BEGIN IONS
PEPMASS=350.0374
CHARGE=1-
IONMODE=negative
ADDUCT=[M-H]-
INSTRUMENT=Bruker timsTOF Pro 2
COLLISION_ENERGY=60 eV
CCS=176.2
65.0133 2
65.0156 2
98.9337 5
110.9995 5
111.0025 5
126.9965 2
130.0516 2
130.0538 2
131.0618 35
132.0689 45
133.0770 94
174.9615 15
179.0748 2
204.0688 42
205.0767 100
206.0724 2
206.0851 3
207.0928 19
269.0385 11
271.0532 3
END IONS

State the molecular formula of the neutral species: C15H14ClN3O3S. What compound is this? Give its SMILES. C1CN(C(N)=O)c2cc(NS(=O)(=O)c3ccccc3Cl)ccc21. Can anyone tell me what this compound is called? 6-(2-chlorobenzenesulfonamido)-2,3-dihydro-1H-indole-1-carboxamide.
